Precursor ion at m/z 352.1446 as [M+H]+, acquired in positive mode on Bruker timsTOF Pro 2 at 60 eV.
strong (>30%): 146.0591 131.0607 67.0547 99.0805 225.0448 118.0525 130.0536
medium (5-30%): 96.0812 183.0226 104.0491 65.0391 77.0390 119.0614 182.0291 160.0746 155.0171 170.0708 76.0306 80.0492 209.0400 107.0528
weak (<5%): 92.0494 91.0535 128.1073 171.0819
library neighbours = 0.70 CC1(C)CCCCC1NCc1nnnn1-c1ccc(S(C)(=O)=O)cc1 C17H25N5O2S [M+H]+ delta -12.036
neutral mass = 351.1365
candidate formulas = C10H24F3N5OS2 (-0.3 ppm), C17H22ClF4N (-1.0 ppm), C15H21N5O3S (+2.3 ppm), C10H22ClN9OS (+4.8 ppm), C18H23FNO3P (-7.5 ppm); 67 CHNOPSFCl formulas within 10 ppm
formula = C15H21N5O3S
precursor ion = C15H22N5O3S+
groups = sulfone, methoxy, secondary amine, benzene ring
smiles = COCC(NCc1nnnn1-c1ccc(S(C)(=O)=O)cc1)C1CC1
